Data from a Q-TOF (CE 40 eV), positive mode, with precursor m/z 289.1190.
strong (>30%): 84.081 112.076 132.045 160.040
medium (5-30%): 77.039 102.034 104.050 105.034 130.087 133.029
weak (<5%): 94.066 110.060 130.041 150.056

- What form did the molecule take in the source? [M+H]+
- Formula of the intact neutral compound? C15H16N2O4
- Canonical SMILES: O=C(O)C1CCCN(C(=O)Cc2noc3ccccc23)C1
- Identified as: 1-[2-(1,2-benzoxazol-3-yl)acetyl]piperidine-3-carboxylic acid
